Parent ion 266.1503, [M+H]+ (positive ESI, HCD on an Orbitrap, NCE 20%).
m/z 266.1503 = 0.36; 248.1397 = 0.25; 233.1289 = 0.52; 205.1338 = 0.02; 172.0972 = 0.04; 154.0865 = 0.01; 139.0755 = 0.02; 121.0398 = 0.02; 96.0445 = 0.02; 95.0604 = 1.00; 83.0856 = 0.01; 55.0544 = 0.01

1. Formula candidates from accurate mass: C13H19N3O3 (+1.4 ppm), C11H21F2N3S (+2.3 ppm), C10H20FN3O4 (-2.9 ppm), C11H24NO4P (-4.8 ppm); 5 CHNOPSFCl formulas within 5 ppm
2. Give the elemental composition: C13H19N3O3
3. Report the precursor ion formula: C13H20N3O3+
4. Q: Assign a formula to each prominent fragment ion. 248.1397 C13H18N3O2+, 233.1289 C13H17N2O2+, 172.0972 C8H14NO3+, 95.0604 C5H7N2+
5. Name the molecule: pyroxamide
6. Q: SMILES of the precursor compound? N(C(=O)CCCCCCC(=O)NO)c1cccnc1
